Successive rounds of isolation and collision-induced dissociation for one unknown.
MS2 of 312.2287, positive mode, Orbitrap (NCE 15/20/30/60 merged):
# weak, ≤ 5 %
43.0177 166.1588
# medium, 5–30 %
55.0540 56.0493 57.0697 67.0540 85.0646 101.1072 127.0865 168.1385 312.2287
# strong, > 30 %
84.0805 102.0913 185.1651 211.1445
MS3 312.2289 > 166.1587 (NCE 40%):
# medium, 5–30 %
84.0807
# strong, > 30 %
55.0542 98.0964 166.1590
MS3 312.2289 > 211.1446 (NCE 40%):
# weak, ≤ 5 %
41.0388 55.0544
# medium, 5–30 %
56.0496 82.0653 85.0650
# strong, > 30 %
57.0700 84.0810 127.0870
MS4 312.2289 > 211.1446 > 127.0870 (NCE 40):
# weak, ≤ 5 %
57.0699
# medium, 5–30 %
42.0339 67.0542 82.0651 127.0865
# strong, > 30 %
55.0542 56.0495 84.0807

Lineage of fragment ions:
C16H30N3O3+ -(C5H11NO)-> C11H19N2O2+ -(C5H8O)-> C6H11N2O+
Q: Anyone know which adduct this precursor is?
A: [M+H]+
Q: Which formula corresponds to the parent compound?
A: C16H29N3O3
Q: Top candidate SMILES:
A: CC(C)CC(=O)N1CCC(NC(=O)NC2CCOCC2)CC1
